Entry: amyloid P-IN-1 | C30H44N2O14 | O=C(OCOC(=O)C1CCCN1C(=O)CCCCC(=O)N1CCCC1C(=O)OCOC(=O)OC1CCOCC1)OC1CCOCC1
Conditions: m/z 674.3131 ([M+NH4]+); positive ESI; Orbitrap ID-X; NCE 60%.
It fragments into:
faint (<5%)	67.0540 [C5H7+]; 85.0646 [C5H9O+]; 116.0704 [C5H10NO2+]; 266.1661; 267.1693
moderate (5-30%)	180.1022 [C10H14NO2+]; 198.1128 [C10H16NO3+]
intense (>30%)	70.0649 [C4H8N+]
